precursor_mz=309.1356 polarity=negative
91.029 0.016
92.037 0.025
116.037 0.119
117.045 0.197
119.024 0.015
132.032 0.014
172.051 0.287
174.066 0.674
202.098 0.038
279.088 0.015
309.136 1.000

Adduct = [M-H]-
Neutral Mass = 310.1430
Formula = C17H18N4O2
Smiles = CCOc1ncccc1CN(C)C(=O)c1ccc2nc[nH]c2c1
Name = N-[(2-ETHOXYPYRIDIN-3-YL)METHYL]-N-METHYL-1H-1,3-BENZODIAZOLE-5-CARBOXAMIDE
Instrument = Orbitrap ID-X
Collision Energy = NCE 20/45/60 merged
